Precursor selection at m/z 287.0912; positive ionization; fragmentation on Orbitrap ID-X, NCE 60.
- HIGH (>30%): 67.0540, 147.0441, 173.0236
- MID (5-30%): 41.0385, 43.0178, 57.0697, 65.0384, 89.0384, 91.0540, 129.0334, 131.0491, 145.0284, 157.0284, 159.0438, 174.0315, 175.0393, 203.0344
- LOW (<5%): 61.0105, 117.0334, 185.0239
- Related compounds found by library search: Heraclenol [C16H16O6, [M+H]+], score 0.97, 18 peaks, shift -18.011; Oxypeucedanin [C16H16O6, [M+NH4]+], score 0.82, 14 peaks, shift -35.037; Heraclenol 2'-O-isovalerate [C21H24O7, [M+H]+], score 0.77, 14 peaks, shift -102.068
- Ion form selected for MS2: [M+H]+
- Which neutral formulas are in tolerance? C16H14O5 (-0.7 ppm), C12H10F4N4 (-0.8 ppm), C10H15N4O4P (+2.9 ppm), C9H14N6O3S (-3.1 ppm), C11H14F4O4 (+3.9 ppm); 23 CHNOPSFCl formulas within 5 ppm
- Which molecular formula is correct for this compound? C16H14O5
- Compound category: Coumarins and derivatives / Furanocoumarins
- Compound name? Heraclenin
- Best-matching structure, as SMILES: c1c2ccoc2c(OCC2OC2(C)C)c2oc(=O)ccc12
- What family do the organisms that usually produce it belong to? Apiaceae
